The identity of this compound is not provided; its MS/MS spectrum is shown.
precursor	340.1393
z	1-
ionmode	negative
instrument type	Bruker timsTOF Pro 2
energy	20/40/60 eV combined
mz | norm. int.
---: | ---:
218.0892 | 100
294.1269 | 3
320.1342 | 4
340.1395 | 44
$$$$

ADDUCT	[M-H]-
FORMULA	C15H18F3N5O
GROUPS	amide; piperidine; imidazole; pyrazole; trifluoromethyl
SMILES	CCc1[nH]ncc1C(=O)N1CCC(c2ncc(C(F)(F)F)[nH]2)CC1
NAME	1-(5-ethyl-1H-pyrazole-4-carbonyl)-4-[5-(trifluoromethyl)-1H-imidazol-2-yl]piperidine
